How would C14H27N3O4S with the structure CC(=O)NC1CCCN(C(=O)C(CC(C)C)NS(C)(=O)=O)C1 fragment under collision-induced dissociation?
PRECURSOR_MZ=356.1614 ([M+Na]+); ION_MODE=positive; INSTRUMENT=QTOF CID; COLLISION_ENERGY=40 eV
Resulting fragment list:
Ion m/z	relative abundance
161.062	69
163.087	175
165.100	999
170.982	42
187.056	44
187.064	88
190.100	29
193.098	88
356.160	376
Collision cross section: 177.2
